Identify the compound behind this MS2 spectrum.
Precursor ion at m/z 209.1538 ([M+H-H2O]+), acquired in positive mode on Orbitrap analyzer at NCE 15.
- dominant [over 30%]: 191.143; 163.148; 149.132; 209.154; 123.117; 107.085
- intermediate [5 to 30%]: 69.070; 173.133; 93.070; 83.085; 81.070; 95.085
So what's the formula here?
C13H22O3
Which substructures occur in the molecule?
lactone, alcohol
Report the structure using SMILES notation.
CCC(C)(O)CCCCCC1C=CC(=O)O1
Molecule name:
(2S)-2-(6-hydroxy-6-methyloctyl)-2H-furan-5-one
